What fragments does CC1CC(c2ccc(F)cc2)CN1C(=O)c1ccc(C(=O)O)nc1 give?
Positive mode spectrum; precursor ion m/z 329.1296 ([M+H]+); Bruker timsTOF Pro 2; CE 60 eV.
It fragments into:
Major (> 30 %): 109.046 [C7H6F+] 135.061 [C9H8F+] 163.093 [C11H12F+] 146.041 [C9H5FN+]. Moderate (5–30 %): 148.069 [C10H9F+] 123.061 [C8H8F+] 115.055 133.046 [C9H6F+] 134.052 [C9H7F+] 121.046 [C8H6F+] 146.054 [C10H7F+] 161.077 [C11H10F+] 147.061 [C10H8F+] 128.062 [C10H8+] 164.051 [C9H7FNO+] 143.086 103.055. Minor (≤ 5 %): 101.040 83.030 78.035.
